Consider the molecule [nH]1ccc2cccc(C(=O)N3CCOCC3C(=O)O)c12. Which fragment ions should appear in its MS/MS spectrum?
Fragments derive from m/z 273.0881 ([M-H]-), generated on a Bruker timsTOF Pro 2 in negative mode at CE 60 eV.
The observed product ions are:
**intense [>30%]** 116.050 [C8H6N-]
**moderate [5-30%]** 114.034 [C8H4N-] / 115.042 [C8H5N-]
